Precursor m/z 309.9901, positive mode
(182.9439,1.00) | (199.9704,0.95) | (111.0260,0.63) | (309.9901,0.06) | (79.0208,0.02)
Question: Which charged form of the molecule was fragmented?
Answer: [M+H]+
Question: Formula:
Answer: C13H12BrNOS
Question: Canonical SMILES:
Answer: O=C(NCCc1cccs1)c1ccccc1Br
Question: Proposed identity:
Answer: 2-bromo-N-[2-(thiophen-2-yl)ethyl]benzamide
Question: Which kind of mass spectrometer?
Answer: Orbitrap ID-X
Question: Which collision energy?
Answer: NCE 20%
